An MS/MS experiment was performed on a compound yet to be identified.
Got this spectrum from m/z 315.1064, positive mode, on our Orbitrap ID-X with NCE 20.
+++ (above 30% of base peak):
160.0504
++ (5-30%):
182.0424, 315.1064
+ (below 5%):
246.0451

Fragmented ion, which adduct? [M+H]+. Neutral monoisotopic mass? 314.0991. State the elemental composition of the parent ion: C13H14F3N4O2+. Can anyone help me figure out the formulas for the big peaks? 182.0424 C6H7F3NO2+; 160.0504 C8H6N3O+. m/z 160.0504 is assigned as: C8H6N3O+. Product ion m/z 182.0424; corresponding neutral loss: C7H7N3. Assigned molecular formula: C13H13F3N4O2. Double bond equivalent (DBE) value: 8. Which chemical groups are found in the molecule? amide, pyridine, morpholine, pyrazole, trifluoromethyl. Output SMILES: c1(N)ccn2ncc(C(=O)N3CCOC(C(F)(F)F)C3)c2c1.
